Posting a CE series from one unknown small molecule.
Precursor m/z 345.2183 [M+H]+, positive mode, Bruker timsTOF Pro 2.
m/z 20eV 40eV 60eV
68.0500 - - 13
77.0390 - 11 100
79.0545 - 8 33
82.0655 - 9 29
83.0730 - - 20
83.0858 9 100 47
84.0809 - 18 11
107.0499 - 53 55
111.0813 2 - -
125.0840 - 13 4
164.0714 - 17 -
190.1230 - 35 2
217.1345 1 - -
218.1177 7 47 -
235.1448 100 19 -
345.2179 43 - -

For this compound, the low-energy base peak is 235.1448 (C13H19N2O2+) and the high-energy base peak is 77.0390 (C6H5+).
Fragments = 235.1448 C13H19N2O2+; 218.1177 C13H16NO2+; 190.1230 C12H16NO+; 164.0714 C9H10NO2+; 125.0840 C7H11NO+; 107.0499 C7H7O+; 84.0809 C5H10N+; 83.0858 C6H11+
Formula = C20H28N2O3
Smiles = O=C(NC1CCN(C(=O)COc2ccccc2)CC1)C1CCCCC1
Name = N-[1-(2-phenoxyacetyl)piperidin-4-yl]cyclohexanecarboxamide
